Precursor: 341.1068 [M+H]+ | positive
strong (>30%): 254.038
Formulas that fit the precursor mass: C11H15F3N4O5 (+0.2 ppm), C17H16N4O2S (+0.4 ppm), C13H21FO7S (+0.9 ppm), C17H13F5N2 (-1.1 ppm); 45 CHNOPSFCl formulas within 5 ppm
Formula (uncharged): C17H16N4O2S
Give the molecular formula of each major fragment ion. 254.038 C13H8N3OS+
Q: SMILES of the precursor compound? CCCC(=O)NC(=S)Nc1cccc(-c2nc3ncccc3o2)c1
MS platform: Orbitrap ID-X
CE: NCE 30%
